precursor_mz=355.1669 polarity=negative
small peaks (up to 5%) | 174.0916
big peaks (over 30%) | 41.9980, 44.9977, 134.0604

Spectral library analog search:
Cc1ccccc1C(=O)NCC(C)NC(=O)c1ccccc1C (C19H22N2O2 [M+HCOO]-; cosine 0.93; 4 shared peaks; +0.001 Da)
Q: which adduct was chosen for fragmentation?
[M+HCOO]-
Elemental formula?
C19H22N2O2
What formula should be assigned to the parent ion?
C20H23N2O4-
Note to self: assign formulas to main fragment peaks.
41.9980 CNO-
Common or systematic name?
3-methyl-N-{1-methyl-2-[(3-methylbenzoyl)amino]ethyl}benzamide
Best-matching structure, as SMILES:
Cc1cccc(C(=O)NCC(C)NC(=O)c2cccc(C)c2)c1
Which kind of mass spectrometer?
Orbitrap ID-X
Collision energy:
NCE 60%
